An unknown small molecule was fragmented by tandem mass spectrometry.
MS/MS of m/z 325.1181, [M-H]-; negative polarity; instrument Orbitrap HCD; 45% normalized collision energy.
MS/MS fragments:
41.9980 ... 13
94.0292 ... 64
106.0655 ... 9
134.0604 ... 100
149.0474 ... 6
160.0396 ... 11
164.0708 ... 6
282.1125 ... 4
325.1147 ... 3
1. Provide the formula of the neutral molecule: C18H18N2O4
2. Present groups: amide, ketone, methoxy, benzene ring, pyridine
3. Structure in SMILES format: COc1cc(=O)n2c(c1C(=O)Nc1ccc(C(C)=O)cc1)CCC2
